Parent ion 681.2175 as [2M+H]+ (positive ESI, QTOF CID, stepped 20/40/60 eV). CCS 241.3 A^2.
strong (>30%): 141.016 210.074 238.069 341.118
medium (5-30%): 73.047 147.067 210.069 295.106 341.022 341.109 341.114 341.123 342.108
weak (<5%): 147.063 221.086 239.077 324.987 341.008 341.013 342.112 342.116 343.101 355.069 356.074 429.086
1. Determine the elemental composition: C16H18F2N2O2S
2. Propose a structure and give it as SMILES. O=C(C1CCCN1C(=O)c1cc(F)ccc1F)N1CCSCC1
